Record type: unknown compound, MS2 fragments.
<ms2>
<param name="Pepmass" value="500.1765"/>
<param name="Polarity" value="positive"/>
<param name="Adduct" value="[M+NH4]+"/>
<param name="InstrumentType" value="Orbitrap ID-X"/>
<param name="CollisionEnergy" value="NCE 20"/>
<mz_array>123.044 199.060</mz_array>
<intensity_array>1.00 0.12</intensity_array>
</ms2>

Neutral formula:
C22H26O12
SMILES:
c1c(COC(=O)c2cc(OC)c(O)c(OC)c2)ccc(OC2OC(CO)C(O)C(O)C2O)c1O
